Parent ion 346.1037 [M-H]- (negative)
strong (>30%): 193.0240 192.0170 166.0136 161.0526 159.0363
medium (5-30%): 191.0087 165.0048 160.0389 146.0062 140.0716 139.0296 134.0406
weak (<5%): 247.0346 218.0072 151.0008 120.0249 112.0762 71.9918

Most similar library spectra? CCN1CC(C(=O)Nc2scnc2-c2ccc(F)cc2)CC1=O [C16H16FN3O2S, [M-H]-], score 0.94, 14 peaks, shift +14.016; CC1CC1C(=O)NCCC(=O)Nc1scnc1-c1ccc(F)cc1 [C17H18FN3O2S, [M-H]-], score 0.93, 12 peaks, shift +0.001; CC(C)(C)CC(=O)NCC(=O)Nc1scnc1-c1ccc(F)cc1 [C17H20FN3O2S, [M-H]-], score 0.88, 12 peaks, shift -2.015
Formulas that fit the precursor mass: C18H22NO2PS (+0.3 ppm), C17H18FN3O2S (+1.7 ppm), C14H17ClF3N5 (-4.3 ppm); 80 CHNOPSFCl formulas within 10 ppm
What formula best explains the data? C17H18FN3O2S
Mass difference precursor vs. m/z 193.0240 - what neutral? C8H11NO2
rdbe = 10
Can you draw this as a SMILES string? CC(C)N1CC(C(=O)Nc2scnc2-c2ccc(F)cc2)CC1=O
Name: N-[4-(4-fluorophenyl)-1,3-thiazol-5-yl]-5-oxo-1-(propan-2-yl)pyrrolidine-3-carboxamide
MS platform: Bruker timsTOF Pro 2
Which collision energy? 60 eV
Collision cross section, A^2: 182.5
